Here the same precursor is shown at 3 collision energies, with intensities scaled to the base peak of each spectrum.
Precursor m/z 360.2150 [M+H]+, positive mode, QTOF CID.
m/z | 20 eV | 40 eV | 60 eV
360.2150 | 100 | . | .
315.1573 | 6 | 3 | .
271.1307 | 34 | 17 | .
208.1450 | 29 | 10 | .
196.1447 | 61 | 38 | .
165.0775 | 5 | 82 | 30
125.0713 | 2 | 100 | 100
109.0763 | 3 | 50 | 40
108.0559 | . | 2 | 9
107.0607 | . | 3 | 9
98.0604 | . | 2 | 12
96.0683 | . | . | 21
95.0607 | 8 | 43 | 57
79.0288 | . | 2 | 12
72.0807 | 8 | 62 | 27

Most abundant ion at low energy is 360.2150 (C17H26N7O2+); at high energy it is 125.0713 (C6H9N2O+).
Give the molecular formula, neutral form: C17H25N7O2
Q: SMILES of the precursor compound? CCN1CCOC(CNc2ccc(C(=O)NC)nn2)C1c1cnn(C)c1
